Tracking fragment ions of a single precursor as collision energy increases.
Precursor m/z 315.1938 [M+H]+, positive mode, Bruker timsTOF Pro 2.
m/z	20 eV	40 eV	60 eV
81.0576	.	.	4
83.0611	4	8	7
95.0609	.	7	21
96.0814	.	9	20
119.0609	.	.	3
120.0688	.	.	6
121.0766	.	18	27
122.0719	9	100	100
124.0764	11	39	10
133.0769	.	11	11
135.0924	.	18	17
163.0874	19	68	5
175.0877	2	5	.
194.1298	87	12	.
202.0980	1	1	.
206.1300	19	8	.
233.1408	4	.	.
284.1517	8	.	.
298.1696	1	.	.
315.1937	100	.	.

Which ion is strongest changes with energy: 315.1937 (C16H23N6O+) at the low end, 122.0719 (C6H8N3+) at the high end.
Question: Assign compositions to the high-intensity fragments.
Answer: 206.1300 C11H16N3O+, 194.1298 C10H16N3O+, 163.0874 C9H11N2O+, 135.0924 C8H11N2+, 133.0769 C8H9N2+, 124.0764 C7H10NO+, 122.0719 C6H8N3+, 121.0766 C7H9N2+
Question: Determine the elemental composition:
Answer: C16H22N6O
Question: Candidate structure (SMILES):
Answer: Cc1cc(NCC2CCC(=O)N(C)C2c2nccn2C)ncn1
